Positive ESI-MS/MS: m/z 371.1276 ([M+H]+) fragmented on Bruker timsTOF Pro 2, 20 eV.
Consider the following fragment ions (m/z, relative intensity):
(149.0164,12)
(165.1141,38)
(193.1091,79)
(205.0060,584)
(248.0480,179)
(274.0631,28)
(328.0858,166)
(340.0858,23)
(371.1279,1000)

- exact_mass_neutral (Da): 370.1197
- Ion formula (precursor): C19H20ClN4O2+
- Exercise: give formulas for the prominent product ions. 328.0858 C17H15ClN3O2+; 248.0480 C13H11ClNO2+; 205.0060 C11H6ClO2+; 193.1091 C9H13N4O+; 165.1141 C8H13N4+
- Write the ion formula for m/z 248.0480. C13H11ClNO2+
- Going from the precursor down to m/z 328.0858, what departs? C2H5N
- Neutral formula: C19H19ClN4O2
- Count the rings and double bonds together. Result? 12
- What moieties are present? amide, aniline nitrogen, benzene ring, piperazine, furan, pyrazole, aryl chloride
- Report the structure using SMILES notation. Cn1cc(N2CCN(C(=O)c3ccc(-c4ccccc4Cl)o3)CC2)cn1
- Name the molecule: 1-[5-(2-chlorophenyl)furan-2-carbonyl]-4-(1-methyl-1H-pyrazol-4-yl)piperazine
